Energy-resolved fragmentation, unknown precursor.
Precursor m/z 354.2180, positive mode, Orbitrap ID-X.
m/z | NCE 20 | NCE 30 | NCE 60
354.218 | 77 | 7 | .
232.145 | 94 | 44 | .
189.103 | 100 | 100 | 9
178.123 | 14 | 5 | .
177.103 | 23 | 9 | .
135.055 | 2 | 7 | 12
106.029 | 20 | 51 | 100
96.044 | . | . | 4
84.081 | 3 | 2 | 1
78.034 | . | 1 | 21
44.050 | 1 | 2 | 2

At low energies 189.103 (C11H13N2O+) dominates the spectrum; 106.029 (C6H4NO+) does so at high energies.
What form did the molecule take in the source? [M+H]+
What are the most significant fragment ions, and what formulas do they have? 232.145 C13H18N3O+, 189.103 C11H13N2O+, 178.123 C11H16NO+, 177.103 C10H13N2O+, 135.055 C7H7N2O+, 106.029 C6H4NO+, 78.034 C5H4N+
So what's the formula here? C21H27N3O2
Translate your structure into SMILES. Cc1ccc(C)c(OCCNC2CCN(C(=O)c3ccncc3)CC2)c1
